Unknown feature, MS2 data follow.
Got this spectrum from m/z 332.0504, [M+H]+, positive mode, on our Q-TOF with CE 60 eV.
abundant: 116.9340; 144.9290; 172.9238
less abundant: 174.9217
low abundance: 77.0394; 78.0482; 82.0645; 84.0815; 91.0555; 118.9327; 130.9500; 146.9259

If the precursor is [M+H]+, then M = 332.0504 - 1.0073 = 331.0431 Da.
Allowing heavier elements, C13H18BrNO4 fits at +3.6 ppm (RDBE 5).
Fragment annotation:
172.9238 C5H2BrO2+, loss of C8H17NO2
144.9290 C4H2BrO+, loss of C9H17NO3
116.9340 C3H2Br+, loss of C10H17NO4
91.0555 C7H7+, loss of C6H12BrNO4
84.0815 C5H10N+, loss of C8H9BrO4
The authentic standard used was 4-(5-bromofuran-3-carbonyl)-6-(methoxymethyl)-2,2-dimethylmorpholine, C13H18BrNO4, SMILES COCC1CN(C(=O)c2coc(Br)c2)CC(C)(C)O1.
